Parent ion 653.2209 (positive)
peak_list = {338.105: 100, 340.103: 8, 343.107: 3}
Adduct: [2M+Na]+
Formula: C15H17N5OS
Instrument: Bruker timsTOF Pro 2
Collision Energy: 20 eV
Ccs: 247.0
